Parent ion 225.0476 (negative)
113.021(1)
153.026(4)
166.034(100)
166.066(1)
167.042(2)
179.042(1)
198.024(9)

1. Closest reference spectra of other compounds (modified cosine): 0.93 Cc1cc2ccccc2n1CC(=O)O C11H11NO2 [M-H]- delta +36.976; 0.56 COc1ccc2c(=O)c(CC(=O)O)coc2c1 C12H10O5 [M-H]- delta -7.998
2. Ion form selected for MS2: [M-H]-
3. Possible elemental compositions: C15H11Cl (-0.2 ppm), C5H9ClF2N6 (+1.5 ppm), C10H8F2N2O2 (-2.2 ppm), C13H7FN2O (+2.8 ppm), C5H14N4O2S2 (-4.2 ppm); 8 CHNOPSFCl formulas within 5 ppm
4. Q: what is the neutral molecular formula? C10H8F2N2O2
5. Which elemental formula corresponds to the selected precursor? C10H7F2N2O2-
6. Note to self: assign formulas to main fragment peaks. 166.034 C8H4F2N2-, 153.026 C7H3F2N2-
7. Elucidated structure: Cc1nc2cc(F)c(F)cc2n1CC(=O)O
8. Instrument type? Orbitrap ID-X
9. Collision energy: 60% (normalized)
